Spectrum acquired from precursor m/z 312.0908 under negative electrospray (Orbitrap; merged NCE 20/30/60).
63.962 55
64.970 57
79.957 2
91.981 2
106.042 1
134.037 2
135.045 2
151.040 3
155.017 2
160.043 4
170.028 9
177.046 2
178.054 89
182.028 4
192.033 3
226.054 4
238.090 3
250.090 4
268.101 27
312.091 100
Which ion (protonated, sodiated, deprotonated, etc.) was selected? [M-H]-. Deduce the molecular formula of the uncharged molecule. C14H19NO5S. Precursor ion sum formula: C14H18NO5S-. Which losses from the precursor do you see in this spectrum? CO2 (carbon dioxide) to 268.101. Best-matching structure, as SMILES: O=C(O)c1ccc(CS(=O)(=O)NCCC2CCCO2)cc1.
